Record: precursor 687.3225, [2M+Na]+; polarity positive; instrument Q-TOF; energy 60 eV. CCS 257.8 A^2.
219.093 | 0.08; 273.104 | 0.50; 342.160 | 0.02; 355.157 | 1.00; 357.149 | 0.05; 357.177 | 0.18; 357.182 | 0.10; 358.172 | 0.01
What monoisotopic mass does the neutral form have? 332.1671. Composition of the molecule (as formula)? C17H24N4OS. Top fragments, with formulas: 355.157 C17H24N4NaOS+, 273.104 C13H18N2NaOS+, 219.093 C10H16N2NaS+. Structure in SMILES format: Cc1cnn(CCC(=O)N2CCCC(c3nc(C)c(C)s3)C2)c1.
